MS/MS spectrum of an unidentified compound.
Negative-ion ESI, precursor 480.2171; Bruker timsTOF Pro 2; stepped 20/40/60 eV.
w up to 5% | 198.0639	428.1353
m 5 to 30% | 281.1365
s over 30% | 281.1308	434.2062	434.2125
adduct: [M+HCOO]-
neutral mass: 435.2192
precursor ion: C23H34N3O6S-
fragments: 434.2125 C22H32N3O4S-
neutral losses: CH2O2 (formic acid from the adduct) to 434.2125
formula: C22H33N3O4S
rdbe: 8
groups: amide, lactam, sulfonamide, benzene ring, piperazine
smiles: CCC(C)c1ccc(S(=O)(=O)N2CCN(C(=O)CCC3(C)CCC(=O)N3)CC2)cc1
